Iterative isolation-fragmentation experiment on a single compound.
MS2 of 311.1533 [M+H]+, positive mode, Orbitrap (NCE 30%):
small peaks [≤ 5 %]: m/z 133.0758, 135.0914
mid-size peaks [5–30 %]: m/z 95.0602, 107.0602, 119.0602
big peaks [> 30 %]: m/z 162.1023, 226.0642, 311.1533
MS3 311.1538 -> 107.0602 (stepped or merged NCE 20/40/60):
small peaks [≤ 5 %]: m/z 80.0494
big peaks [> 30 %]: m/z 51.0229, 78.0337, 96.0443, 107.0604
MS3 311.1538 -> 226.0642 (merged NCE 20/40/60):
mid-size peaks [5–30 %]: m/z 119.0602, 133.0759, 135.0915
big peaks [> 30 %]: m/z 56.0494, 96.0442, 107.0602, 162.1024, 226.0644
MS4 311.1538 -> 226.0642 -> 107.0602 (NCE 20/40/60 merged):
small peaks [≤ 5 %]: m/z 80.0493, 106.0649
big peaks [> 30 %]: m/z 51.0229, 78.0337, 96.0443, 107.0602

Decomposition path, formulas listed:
C14H23N4O2S+ -(C8H16N2O2S)-> C6H7N2+
C14H23N4O2S+ -(C5H11N)-> C9H12N3O2S+ -(C3H5NO2S)-> C6H7N2+
1. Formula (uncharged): C14H22N4O2S
2. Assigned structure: C1CN(S(=O)(=O)N2CCCCC2)CCN1c1ccccn1
